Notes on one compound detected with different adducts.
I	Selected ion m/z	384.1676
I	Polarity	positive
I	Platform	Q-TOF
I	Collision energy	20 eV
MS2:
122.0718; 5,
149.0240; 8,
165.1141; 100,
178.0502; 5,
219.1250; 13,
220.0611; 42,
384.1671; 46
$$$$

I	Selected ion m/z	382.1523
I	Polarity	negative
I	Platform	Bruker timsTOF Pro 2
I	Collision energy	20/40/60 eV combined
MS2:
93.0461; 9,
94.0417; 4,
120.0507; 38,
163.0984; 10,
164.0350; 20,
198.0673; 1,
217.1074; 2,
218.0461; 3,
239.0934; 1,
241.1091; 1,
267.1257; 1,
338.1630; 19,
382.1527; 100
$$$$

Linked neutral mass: 383.1603 from 384.1676 as [M+H]+, 383.1596 from 382.1523 as [M-H]-
FORMULA	C19H21N5O4
FRAGMENTS	from the [M-H]- precursor, 338.1630 C18H20N5O2-; 164.0350 C8H6NO3-; 163.0984 C8H11N4-; 94.0417 C4H4N3-; 93.0461 C5H5N2-
SMILES	O=C(O)c1cccc(C(=O)NCCC(=O)N2CCN(c3ncccn3)CC2)c1
